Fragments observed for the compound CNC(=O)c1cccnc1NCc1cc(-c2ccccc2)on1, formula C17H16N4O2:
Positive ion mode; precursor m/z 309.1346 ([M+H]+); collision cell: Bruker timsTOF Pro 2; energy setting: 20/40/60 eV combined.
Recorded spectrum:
30-100%: 77.039,78.034,105.034,106.029,133.040,164.083,278.093,309.135. 5-30%: 93.045,103.054,121.040,146.070,232.087,233.093. 0-5%: 91.054,123.056,130.066,219.079,234.102,250.098.
CCS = 176.2
